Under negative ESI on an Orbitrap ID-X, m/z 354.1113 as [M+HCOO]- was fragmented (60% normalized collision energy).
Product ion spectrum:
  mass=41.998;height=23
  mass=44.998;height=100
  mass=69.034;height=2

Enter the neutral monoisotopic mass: 309.1132. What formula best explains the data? C16H20ClNO3. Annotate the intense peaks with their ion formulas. 41.998 CNO-. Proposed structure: O=C(NCC1(O)CCOCC1)C1(c2ccc(Cl)cc2)CC1.
